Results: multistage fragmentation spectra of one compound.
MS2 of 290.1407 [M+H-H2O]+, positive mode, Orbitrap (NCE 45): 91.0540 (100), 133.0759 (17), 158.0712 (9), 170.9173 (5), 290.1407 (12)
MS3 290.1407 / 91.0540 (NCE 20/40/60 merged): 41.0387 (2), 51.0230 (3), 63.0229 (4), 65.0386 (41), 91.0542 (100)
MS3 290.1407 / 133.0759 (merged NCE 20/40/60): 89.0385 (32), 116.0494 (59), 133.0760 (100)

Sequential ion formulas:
C17H16N5+, minus C10H9N5 gives C7H7+
Question: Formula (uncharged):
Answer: C17H17N5O
Question: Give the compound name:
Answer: Ogerin
Question: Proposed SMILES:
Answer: c1ccc(CO)c(-c2nc(N)nc(NCc3ccccc3)n2)c1
